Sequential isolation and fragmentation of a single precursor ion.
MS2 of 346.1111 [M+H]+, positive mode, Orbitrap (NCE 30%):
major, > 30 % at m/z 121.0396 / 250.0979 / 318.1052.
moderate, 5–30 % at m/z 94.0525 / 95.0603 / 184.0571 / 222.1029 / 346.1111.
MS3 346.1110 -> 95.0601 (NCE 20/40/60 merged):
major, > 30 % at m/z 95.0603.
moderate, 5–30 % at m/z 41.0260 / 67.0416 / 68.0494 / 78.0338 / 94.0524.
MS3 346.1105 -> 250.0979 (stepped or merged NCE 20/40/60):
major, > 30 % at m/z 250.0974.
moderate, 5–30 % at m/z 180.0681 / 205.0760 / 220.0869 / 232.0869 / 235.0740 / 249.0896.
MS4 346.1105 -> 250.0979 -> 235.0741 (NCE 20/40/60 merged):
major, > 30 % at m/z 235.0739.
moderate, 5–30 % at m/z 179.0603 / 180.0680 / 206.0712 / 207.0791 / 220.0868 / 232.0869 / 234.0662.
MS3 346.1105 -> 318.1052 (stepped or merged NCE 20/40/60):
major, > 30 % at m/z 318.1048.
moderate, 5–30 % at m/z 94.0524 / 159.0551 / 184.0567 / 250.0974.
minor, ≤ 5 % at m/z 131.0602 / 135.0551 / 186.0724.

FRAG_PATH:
C16H14F2N5O2+ -(C11H7F2N3O2)-> C5H7N2+
C16H14F2N5O2+ -(N2)-> C16H14F2N3O2+
- What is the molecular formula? C16H13F2N5O2
- Proposed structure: c1cc(-n2nnc(C(=O)Nc3cccnc3)c2C)ccc1OC(F)F
- What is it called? 1-[4-(difluoromethoxy)phenyl]-5-methyl-N-(3-pyridinyl)-1H-1,2,3-triazole-4-carboxamide
